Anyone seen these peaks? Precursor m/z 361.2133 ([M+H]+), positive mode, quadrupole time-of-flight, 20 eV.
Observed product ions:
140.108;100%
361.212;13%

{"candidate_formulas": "C12H30ClFN6O3 (+2.3 ppm), C20H28N2O4 (+3.1 ppm), C17H32ClF3O2 (+4.8 ppm), C11H27F3N8S (+8.0 ppm), C25H28O2 (-8.1 ppm); 40 CHNOPSFCl formulas within 10 ppm", "formula": "C20H28N2O4", "groups": "ester, amide, lactam, benzene ring", "smiles": "CC(C)(C)C(=O)Nc1cccc(C(=O)OCCN2CCCCCC2=O)c1"}
